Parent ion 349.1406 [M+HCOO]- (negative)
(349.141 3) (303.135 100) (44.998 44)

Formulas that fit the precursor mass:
C16H20N2O4 (+0.3 ppm), C11H20F4N2O3 (+4.6 ppm), C17H21FN2S (+4.8 ppm); 16 CHNOPSFCl formulas within 5 ppm
Neutral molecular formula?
C16H20N2O4
MS2 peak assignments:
303.135 C16H19N2O4-
List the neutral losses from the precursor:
CH2O2 (formic acid from the adduct) to 303.135
From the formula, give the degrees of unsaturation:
8
Report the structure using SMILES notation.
N(CC1(O)CCCc2occc21)C(=O)Cc1c(C)noc1C
Which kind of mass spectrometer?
Orbitrap ID-X
Collision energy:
NCE 15
